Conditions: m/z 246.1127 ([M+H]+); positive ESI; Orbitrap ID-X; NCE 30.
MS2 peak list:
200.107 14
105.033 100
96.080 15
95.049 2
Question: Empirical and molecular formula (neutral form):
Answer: C14H15NO3
Question: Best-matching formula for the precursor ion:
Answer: C14H16NO3+
Question: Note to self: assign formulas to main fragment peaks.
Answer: 200.107 C13H14NO+; 105.033 C7H5O+; 96.080 C6H10N+
Question: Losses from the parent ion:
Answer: CH2O2 (formic acid (or H2O + CO)) to 200.107
Question: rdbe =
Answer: 8
Question: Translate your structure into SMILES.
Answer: O=C(O)C1C2CCC(C2)N1C(=O)c1ccccc1
